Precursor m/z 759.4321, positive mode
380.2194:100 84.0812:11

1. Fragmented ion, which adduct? [2M+H]+
2. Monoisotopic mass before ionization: 379.2121
3. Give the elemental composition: C20H25N7O
4. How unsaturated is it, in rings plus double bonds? 12
5. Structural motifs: amide, tertiary amine, benzene ring, piperazine, pyrrolidine
6. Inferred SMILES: Cc1nnc2c3ccccc3c(N3CCN(C(=O)CN4CCCC4)CC3)nn12
7. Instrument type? Bruker timsTOF Pro 2
8. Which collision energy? 20/40/60 eV combined
9. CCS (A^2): 270.9
